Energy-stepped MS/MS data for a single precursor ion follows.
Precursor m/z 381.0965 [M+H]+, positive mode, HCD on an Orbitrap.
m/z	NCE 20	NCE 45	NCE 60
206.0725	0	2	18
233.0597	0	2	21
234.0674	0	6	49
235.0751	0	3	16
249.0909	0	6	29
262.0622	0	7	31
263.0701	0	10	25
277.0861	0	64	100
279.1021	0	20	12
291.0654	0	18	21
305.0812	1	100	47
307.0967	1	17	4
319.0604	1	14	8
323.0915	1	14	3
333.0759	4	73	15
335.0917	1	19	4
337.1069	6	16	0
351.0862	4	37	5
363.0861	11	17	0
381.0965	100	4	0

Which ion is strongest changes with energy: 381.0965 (C21H17O7+) at the low end, 277.0861 (C18H13O3+) at the high end.
{"formula": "C21H16O7", "np_class": "Shikimates and Phenylpropanoids / Lignans / Arylnaphthalene and aryltetralin lignans", "name": "Diphyllin", "smiles": "COc1cc2c(O)c3c(c(-c4ccc5c(c4)OCO5)c2cc1OC)C(=O)OC3"}
